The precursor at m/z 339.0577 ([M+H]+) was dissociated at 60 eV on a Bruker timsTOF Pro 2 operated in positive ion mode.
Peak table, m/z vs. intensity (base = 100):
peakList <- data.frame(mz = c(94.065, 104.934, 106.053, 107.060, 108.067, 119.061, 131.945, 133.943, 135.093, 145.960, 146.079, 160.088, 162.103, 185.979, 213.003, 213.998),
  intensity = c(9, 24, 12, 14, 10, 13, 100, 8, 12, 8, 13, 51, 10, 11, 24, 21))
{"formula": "C12H15BrN6O", "name": "{1-[1-(5-bromo-2,6-dimethylpyrimidin-4-yl)azetidin-3-yl]-1H-1,2,3-triazol-4-yl}methanol", "smiles": "Cc1nc(C)c(Br)c(N2CC(n3cc(CO)nn3)C2)n1"}
